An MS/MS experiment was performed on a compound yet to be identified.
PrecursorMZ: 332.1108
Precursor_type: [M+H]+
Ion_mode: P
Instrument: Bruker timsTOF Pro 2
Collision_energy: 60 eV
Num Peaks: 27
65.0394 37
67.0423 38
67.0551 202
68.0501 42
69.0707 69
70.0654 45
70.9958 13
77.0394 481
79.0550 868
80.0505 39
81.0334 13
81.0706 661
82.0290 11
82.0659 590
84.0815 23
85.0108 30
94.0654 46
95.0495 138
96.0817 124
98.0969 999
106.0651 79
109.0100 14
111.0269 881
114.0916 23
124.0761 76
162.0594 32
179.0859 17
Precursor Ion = C13H22N3O3S2+
Formula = C13H21N3O3S2
Rdbe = 5
Smiles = NS(=O)(=O)CC1CCN(C(=O)NCCc2cccs2)CC1
Name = 4-(sulfamoylmethyl)-N-[2-(thiophen-2-yl)ethyl]piperidine-1-carboxamide
